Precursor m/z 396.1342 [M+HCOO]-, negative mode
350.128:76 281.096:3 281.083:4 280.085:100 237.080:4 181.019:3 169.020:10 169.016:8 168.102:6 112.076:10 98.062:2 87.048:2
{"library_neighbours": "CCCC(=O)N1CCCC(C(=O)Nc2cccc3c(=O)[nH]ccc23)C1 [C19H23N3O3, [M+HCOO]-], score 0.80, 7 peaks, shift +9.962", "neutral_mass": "351.1350", "candidate_formulas": "C9H24Cl2FN7O2 (+2.1 ppm), C8H24ClFN7O3P (+2.6 ppm), C17H22ClN3O3 (+2.9 ppm), C11H23F2NO9 (+5.4 ppm), C21H22NO2P (-8.0 ppm); 66 CHNOPSFCl formulas within 10 ppm", "formula": "C17H22ClN3O3", "fragments": "350.128 C17H21ClN3O3-, 280.085 C13H15ClN3O2-, 237.080 C12H14ClN2O-, 168.102 C9H14NO2-, 112.076 C6H10NO-", "neutral_losses": "CH2O2 (formic acid from the adduct) to 350.128", "smiles": "CC(C)C(=O)N1CCCC(C(=O)Nc2ccc(Cl)c(C(N)=O)c2)C1", "name": "N-(3-carbamoyl-4-chlorophenyl)-1-(2-methylpropanoyl)piperidine-3-carboxamide", "instrument": "Bruker timsTOF Pro 2", "collision_energy": "40 eV", "ccs": "193.9"}
